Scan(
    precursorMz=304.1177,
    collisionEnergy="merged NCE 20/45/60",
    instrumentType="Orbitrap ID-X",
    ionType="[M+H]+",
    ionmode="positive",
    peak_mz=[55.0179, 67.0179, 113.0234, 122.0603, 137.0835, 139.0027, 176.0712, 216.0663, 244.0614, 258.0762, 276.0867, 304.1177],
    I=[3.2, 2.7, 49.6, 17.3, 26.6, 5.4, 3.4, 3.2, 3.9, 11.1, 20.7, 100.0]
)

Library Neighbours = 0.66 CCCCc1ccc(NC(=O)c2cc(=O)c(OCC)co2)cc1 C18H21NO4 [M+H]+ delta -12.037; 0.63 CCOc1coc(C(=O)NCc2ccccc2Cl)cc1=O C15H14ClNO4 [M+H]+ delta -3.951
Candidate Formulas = C16H17NO5 (-0.8 ppm), C8H21N3O7S (+1.3 ppm), C7H19F2N7S2 (-2.4 ppm), C10H18N5O4P (+2.6 ppm), C11H17F4NO4 (+3.5 ppm); 20 CHNOPSFCl formulas within 5 ppm
Formula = C16H17NO5
Fragments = 276.0867 C14H14NO5+; 258.0762 C14H12NO4+; 244.0614 C13H10NO4+; 216.0663 C12H10NO3+; 139.0027 C6H3O4+; 137.0835 C8H11NO+; 122.0603 C7H8NO+; 113.0234 C5H5O3+
Groups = amide, methoxy, benzene ring
Smiles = CCOc1coc(C(=O)Nc2cc(C)ccc2OC)cc1=O
